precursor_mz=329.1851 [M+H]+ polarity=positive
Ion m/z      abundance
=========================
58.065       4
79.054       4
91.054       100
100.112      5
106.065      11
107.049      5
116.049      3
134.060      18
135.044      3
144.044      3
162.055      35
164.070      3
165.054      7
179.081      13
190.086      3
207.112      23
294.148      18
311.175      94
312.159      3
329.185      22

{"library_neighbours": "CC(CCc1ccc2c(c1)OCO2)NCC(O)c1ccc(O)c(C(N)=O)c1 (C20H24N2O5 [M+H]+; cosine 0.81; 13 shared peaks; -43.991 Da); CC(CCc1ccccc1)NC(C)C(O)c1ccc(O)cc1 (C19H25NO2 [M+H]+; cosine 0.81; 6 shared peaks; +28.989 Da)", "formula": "C19H24N2O3", "fragments": "311.175 C19H23N2O2+; 162.055 C9H8NO2+; 91.054 C7H7+", "neutral_losses": "H2O (water) to 311.175", "diagnostic_ions": "91.054 = benzyl/tropylium", "class": "Benzenoids > Benzene and substituted derivatives > Benzoic acids and derivatives", "smiles": "C(O)(CNC(C)CCc1ccccc1)c1ccc(O)c(C(N)=O)c1", "name": "labetalol", "instrument": "Orbitrap ID-X", "collision_energy": "stepped or merged NCE 15/20/30/60"}
